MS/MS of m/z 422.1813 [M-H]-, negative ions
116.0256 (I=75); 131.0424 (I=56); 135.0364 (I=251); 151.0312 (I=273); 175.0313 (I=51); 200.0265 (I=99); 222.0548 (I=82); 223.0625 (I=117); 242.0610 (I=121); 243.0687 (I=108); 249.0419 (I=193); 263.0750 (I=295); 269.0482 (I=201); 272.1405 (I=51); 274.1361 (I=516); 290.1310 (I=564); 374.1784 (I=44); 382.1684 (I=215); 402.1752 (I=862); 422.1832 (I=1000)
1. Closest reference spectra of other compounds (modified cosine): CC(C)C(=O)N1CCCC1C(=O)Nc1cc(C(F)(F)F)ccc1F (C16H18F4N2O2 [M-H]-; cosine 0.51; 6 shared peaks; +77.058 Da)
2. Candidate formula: C20H24F3N5O2
3. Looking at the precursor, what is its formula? C20H23F3N5O2-
4. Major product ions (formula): 402.1752 C20H22F2N5O2-; 290.1310 C15H17FN3O2-; 274.1361 C15H17FN3O-; 263.0750 C12H9F2N4O-; 151.0312 C7H4FN2O-
5. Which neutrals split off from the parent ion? FH (hydrogen fluoride) to 402.1752
6. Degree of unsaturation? 10
7. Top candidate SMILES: CC1CCCCN1CC(=O)Nc1ccc(F)c(NC(=O)c2cnn(C)c2C(F)F)c1
8. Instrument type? Orbitrap ID-X, MSn scans merged into one pseudo-MS2
9. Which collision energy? stepped or merged NCE 20/30/40/60
